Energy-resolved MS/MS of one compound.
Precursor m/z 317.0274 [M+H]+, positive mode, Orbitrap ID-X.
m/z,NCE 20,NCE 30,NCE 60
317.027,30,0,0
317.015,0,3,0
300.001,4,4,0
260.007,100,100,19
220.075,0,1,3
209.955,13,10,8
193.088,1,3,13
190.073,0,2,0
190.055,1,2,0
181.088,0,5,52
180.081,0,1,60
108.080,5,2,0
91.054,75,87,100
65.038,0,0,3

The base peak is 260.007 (C13H11BrN+) when the collision energy is low and 91.054 (C7H7+) when it is high.
Note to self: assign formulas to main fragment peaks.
260.007 C13H11BrN+, 209.955 C8H5BrNO+, 193.088 C14H11N+, 181.088 C13H11N+, 180.081 C13H10N+, 91.054 C7H7+
Elemental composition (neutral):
C15H13BrN2O
In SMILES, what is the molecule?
O=C1CNC(c2ccccc2)c2cc(Br)ccc2N1
